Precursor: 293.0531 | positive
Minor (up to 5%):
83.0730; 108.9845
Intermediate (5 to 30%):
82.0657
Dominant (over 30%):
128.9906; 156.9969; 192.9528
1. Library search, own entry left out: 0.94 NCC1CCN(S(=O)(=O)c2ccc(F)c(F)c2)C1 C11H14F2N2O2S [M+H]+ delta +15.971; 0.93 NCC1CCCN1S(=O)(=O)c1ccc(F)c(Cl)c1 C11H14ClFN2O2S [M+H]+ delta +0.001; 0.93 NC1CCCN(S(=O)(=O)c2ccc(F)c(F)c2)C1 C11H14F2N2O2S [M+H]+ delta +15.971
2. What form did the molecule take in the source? [M+H]+
3. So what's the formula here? C11H14ClFN2O2S
4. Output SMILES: C1CN(S(=O)(=O)c2ccc(F)c(Cl)c2)CC1CN
5. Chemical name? 1-[1-(3-chloro-4-fluorobenzenesulfonyl)pyrrolidin-3-yl]methanamine
6. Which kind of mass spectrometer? Bruker timsTOF Pro 2
7. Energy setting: 40 eV
8. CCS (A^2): 166.1
